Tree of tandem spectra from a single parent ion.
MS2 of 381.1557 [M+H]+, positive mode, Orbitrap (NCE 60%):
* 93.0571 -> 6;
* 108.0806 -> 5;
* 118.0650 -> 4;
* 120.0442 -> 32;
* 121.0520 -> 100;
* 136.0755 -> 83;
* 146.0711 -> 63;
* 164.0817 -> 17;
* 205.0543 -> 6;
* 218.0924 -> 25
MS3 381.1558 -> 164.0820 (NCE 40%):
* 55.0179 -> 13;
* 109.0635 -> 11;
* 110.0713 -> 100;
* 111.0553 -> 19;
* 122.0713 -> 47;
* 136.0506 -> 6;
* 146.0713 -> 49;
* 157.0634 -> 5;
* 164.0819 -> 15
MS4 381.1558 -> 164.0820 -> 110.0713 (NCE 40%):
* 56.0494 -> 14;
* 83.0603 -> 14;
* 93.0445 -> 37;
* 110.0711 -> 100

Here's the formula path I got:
C20H21N4O4+ -(C12H11NO3)-> C8H10N3O+ -(C3H2O)-> C5H8N3+
{"formula": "C20H20N4O4", "smiles": "COc1ccccc1N1CC(C(=O)N2CCC(=O)Nc3ccncc32)CC1=O", "name": "1-(2-methoxyphenyl)-4-{2-oxo-1H,2H,3H,4H,5H-pyrido[3,4-b][1,4]diazepine-5-carbonyl}pyrrolidin-2-one"}
